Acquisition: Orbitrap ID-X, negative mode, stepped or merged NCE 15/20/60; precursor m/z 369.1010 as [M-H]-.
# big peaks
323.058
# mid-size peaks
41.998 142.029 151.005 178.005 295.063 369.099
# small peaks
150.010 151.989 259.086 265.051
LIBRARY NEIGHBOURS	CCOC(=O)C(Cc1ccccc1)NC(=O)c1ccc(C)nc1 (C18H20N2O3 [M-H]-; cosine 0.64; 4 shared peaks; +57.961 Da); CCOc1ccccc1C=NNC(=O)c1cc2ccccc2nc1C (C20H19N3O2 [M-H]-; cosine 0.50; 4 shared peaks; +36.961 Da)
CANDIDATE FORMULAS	C20H19ClN2O3 (-0.4 ppm), C8H19ClF4N8S (+1.3 ppm), C11H23N4O6PS (+1.8 ppm), C21H14F4N2 (-2.8 ppm), C10H19FN6O6S (+3.2 ppm); 61 CHNOPSFCl formulas within 5 ppm
FORMULA	C20H19ClN2O3
DIAGNOSTIC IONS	41.998 = cyanate
SMILES	CCOC(=O)c1c(NCc2ccc(C)cc2)c2ccc(Cl)cc2[nH]c1=O
NAME	ETHYL 7-CHLORO-4-{[(4-METHYLPHENYL)METHYL]AMINO}-2-OXO-1,2-DIHYDROQUINOLINE-3-CARBOXYLATE
